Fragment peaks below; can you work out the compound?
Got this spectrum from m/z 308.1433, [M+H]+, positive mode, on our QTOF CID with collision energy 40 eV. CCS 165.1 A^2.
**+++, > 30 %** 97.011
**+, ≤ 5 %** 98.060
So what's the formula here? C15H21N3O2S. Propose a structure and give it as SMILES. C1CN(C(=O)C2CCC(=O)N2)CCCN1Cc1cccs1.
